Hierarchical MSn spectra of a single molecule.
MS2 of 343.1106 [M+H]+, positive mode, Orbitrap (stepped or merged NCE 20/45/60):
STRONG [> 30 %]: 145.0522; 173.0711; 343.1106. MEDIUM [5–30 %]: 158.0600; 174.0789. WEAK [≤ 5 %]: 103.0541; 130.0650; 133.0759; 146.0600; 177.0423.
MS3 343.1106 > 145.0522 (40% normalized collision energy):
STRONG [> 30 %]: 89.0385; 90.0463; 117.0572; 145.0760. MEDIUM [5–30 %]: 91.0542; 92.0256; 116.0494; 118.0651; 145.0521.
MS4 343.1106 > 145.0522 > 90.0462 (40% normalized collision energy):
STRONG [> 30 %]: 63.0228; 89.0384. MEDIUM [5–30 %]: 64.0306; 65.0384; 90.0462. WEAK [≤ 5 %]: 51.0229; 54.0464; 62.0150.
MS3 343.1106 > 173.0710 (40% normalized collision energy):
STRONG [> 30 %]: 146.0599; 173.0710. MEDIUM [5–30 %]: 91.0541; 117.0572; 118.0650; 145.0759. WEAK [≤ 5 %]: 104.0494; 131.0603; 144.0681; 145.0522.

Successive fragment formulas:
C18H19N2O3S+ -(C9H12NO2S)-> C9H7NO+ -(C2HNO)-> C7H6+
C18H19N2O3S+ -(C8H10O2S)-> C10H9N2O+
1. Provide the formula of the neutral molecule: C18H18N2O3S
2. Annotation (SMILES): Cc1ccc(S(=O)(=O)NCc2cncc(-c3ccco3)c2)cc1C
